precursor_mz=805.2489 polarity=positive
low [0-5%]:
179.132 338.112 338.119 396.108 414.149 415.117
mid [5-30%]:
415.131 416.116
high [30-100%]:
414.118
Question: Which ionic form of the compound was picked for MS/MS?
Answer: [2M+Na]+
Question: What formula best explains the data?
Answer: C15H20F3N5O2S
Question: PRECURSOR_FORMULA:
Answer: C30H40F6N10NaO4S2+
Question: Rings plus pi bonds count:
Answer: 7
Question: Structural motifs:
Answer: tertiary amine, pyrimidine, trifluoromethyl
Question: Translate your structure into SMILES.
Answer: CCOc1cc(CN2CCS(=O)CC(C)C2)nc2nc(C(F)(F)F)nn12
Question: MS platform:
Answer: Bruker timsTOF Pro 2
Question: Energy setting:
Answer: 60 eV
